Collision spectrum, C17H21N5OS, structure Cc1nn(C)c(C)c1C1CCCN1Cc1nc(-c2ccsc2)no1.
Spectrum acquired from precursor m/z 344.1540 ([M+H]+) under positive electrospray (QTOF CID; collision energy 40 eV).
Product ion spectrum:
**above 30% of base peak** 163.1237, 137.0177, 123.0910, 82.0656
**5-30%** 206.0734, 192.1509, 177.0473, 173.0987, 172.0871, 147.0916, 137.1044, 97.0779
